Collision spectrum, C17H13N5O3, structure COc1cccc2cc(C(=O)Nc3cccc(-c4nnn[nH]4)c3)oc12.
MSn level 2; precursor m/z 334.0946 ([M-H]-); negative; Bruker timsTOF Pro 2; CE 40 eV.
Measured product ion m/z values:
pic 77.0395 / 20
pic 103.0431 / 8
pic 105.0343 / 13
pic 108.0225 / 8
pic 132.0220 / 70
pic 133.0297 / 100
pic 142.0298 / 13
pic 144.0449 / 4
pic 147.0450 / 14
pic 158.0253 / 23
pic 158.0358 / 16
pic 191.0490 / 3
pic 206.0616 / 28
pic 219.0451 / 13
pic 220.0534 / 53
pic 234.0570 / 48
pic 236.0467 / 3
pic 246.0552 / 8
pic 262.0512 / 34
pic 263.0604 / 35
CCS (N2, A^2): 187.6
